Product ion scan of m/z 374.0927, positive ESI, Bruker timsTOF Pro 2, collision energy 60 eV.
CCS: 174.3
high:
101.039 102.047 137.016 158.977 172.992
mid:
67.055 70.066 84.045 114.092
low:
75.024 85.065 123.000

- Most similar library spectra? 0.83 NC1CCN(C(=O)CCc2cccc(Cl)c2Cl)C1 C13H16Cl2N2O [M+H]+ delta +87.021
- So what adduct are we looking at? [M+H]+
- Formulas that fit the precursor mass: C17H21Cl2NO4 (+1.8 ppm), C12H14F2N7O3P (-2.6 ppm), C15H26Cl2FNS2 (-3.6 ppm), C11H15F4N5O3S (+6.0 ppm); 134 CHNOPSFCl formulas within 10 ppm
- Formula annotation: C17H21Cl2NO4
- Formula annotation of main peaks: 172.992 C8H7Cl2+, 137.016 C8H6Cl+, 102.047 C8H6+
- Neutral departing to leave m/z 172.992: C9H15NO4
- Please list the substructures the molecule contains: carboxylic acid; amide; benzene ring; aryl chloride
- Tentative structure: O=C(O)CCN(C(=O)CCc1cccc(Cl)c1Cl)C1CCOCC1
- Library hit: 3-[3-(2,3-dichlorophenyl)-N-(oxan-4-yl)propanamido]propanoic acid
